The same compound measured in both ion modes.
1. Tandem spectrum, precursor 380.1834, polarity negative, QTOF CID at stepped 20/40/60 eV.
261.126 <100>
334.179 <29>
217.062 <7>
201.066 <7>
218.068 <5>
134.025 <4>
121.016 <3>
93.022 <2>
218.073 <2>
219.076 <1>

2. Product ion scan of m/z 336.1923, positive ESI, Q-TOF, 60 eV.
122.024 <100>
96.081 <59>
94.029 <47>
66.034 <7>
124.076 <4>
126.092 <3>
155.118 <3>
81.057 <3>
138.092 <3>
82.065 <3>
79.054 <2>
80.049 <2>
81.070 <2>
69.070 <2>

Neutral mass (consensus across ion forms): 335.1852 from 380.1834 as [M+HCOO]-; 335.1850 from 336.1923 as [M+H]+
Q: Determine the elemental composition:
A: C17H25N3O4
Q: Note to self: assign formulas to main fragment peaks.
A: from the [M+H]+ precursor, 124.076 C7H10NO+, 122.024 C6H4NO2+, 96.081 C6H10N+, 94.029 C5H4NO+, 66.034 C4H4N+
Q: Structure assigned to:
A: 2-{3-hydroxy-1-[6-(propan-2-yloxy)pyridine-3-carbonyl]piperidin-3-yl}-N-methylacetamide
Q: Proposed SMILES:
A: CNC(=O)CC1(O)CCCN(C(=O)c2ccc(OC(C)C)nc2)C1
